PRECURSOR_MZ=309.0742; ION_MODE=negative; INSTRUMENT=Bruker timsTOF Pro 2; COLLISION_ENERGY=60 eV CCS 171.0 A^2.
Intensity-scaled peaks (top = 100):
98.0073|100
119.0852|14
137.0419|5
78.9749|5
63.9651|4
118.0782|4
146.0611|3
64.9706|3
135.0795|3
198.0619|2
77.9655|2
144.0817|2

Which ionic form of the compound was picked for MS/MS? [M-H]-. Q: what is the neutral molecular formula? C14H18N2O2S2. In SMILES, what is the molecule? Cc1cc(C)c(S(=O)(=O)NCc2cnc(C)s2)c(C)c1.
